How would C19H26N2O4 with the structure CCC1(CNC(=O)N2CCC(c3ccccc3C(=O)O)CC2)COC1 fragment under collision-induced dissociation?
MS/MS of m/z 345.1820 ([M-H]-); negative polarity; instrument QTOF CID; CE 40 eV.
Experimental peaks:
(110.0607 | 100) C6H8NO-
(82.0659 | 46) C5H8N-
(271.1818 | 30) C17H23N2O-
(158.0974 | 28) C11H12N-
(259.1067 | 19) C14H15N2O3-
(80.0500 | 18) C5H6N-
(160.1136 | 11) C11H14N-
(345.1815 | 10) C19H25N2O4-
CCS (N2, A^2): 180.9
